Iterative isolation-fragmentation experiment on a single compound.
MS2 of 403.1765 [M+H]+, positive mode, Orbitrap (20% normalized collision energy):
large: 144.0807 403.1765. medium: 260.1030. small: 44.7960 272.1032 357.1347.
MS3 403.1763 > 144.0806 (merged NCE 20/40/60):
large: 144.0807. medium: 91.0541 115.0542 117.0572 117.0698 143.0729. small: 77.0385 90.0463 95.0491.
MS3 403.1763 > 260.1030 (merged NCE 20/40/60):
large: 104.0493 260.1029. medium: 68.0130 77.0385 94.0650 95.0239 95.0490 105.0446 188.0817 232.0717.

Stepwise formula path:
C23H23N4O3+ -(C13H13N3O3)-> C10H10N+
C23H23N4O3+ -(C10H9N)-> C13H14N3O3+
Question: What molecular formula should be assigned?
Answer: C23H22N4O3
Question: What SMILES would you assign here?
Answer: CCOC(=O)c1nn(-c2ccccc2)c(=O)cc1NCCc1c[nH]c2ccccc12
